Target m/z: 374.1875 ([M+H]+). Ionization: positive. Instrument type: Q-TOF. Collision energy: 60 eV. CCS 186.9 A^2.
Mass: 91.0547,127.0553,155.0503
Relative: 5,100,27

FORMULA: C23H23N3O2
SMILES: O=C(NCc1ccccc1)N1CCN(C(=O)c2ccc3ccccc3c2)CC1
